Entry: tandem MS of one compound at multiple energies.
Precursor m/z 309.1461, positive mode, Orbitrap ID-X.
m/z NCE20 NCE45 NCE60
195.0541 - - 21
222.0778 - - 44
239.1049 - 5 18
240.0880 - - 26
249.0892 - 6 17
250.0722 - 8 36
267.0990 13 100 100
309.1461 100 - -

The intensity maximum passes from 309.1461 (C16H17N6O+) at low energy to 267.0990 (C13H11N6O+) at high energy.
Which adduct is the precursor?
[M+H]+
Elemental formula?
C16H16N6O
What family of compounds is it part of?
Indoles and derivatives / Hydroxyindoles
Structure, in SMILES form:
c12ccc(O)cc1cc(-c1nn(C(C)C)c3ncnc(N)c13)[nH]2
